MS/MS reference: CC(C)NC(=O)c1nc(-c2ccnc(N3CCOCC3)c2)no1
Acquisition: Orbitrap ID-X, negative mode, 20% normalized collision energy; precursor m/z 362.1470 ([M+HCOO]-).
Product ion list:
(41.9980 100); (44.9977 42); (316.1407 19)
